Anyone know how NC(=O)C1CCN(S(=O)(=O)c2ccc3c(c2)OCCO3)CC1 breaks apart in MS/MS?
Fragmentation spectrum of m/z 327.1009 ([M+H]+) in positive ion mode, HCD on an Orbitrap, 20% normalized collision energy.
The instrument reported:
strong (>30%): 310.0745 [C14H16NO5S+] 282.0797 [C13H16NO4S+]
medium (5-30%): 327.1010 [C14H19N2O5S+] 228.0325 [C9H10NO4S+] 199.0060 [C8H7O4S+] 111.0915 [C6H11N2+]
weak (<5%): 82.0649 [C5H8N+]
